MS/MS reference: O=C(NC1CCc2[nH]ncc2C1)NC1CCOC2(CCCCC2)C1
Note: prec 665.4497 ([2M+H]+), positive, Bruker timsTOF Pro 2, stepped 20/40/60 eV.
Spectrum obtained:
+ (0-5%): 138.102 [C7H12N3+] 164.083 [C8H10N3O+] 237.136 [C11H17N4O2+]. ++ (5-30%): 121.076 [C7H9N2+] 135.117 [C10H15+] 153.128 [C10H17O+] 170.155 [C10H20NO+]. +++ (30-100%): 181.109 [C8H13N4O+] 333.229 [C18H29N4O2+].
Collision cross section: 270.1
